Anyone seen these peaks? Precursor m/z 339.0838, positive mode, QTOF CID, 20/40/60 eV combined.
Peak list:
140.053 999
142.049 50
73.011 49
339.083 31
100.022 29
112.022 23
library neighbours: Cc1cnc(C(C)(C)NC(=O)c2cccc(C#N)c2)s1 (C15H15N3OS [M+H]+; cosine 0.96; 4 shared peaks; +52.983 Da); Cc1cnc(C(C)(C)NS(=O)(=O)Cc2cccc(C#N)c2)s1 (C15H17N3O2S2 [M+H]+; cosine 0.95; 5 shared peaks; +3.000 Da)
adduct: [M+H]+
formula: C15H18N2O3S2
groups: amide; sulfone; benzene ring; thiazole
smiles: Cc1csc(C(C)(C)NC(=O)c2cccc(S(C)(=O)=O)c2)n1
